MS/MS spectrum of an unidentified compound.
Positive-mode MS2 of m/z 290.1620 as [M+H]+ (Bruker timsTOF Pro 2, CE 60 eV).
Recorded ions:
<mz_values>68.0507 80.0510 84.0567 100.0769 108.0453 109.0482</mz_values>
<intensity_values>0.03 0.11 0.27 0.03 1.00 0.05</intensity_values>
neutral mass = 289.1539
precursor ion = C14H20N5O2+
fragments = 108.0453 C6H6NO+, 100.0769 C5H10NO+, 84.0567 C3H6N3+, 80.0510 C5H6N+
formula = C14H19N5O2
rdbe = 8
groups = amide; methoxy; pyrrolidine
smiles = COC1CC(c2nncn2C)N(C(=O)c2cc[nH]c2C)C1
